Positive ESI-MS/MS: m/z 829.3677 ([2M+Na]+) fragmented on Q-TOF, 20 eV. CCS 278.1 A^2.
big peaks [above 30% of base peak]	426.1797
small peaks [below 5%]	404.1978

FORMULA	C24H25N3O3
